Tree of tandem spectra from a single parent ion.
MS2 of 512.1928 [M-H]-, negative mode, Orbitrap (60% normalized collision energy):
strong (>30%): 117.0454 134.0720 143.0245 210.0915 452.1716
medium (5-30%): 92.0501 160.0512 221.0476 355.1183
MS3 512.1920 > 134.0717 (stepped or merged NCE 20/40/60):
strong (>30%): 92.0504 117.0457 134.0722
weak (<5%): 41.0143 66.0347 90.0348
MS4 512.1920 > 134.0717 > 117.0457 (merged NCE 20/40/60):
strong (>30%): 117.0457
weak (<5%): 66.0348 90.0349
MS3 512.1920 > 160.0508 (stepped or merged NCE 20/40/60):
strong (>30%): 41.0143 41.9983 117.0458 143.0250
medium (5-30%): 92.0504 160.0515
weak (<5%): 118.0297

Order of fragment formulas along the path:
C28H26N5O5- -(C21H18N2O5)-> C7H8N3- -(H3N)-> C7H5N2-
C28H26N5O5- -(C20H20N2O4)-> C8H6N3O-
FORMULA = C28H27N5O5
NAME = Avoralstat
SMILES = C=Cc1cc(C(=O)Nc2ccc(C(=N)N)cc2)c(-c2ccc(C(=O)NCC3CC3)nc2C(=O)O)cc1OC
